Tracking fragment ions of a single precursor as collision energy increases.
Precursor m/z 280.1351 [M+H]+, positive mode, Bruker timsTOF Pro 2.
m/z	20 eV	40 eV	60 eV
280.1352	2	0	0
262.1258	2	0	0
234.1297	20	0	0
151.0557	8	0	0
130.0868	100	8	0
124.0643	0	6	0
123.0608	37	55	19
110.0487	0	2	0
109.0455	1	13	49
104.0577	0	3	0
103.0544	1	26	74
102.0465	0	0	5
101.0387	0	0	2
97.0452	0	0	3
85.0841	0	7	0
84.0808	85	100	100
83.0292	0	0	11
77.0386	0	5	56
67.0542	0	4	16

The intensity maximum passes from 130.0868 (C6H12NO2+) at low energy to 84.0808 (C5H10N+) at high energy.
Formula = C15H18FNO3
Smiles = O=C(CCc1ccccc1F)NC1(C(=O)O)CCCC1
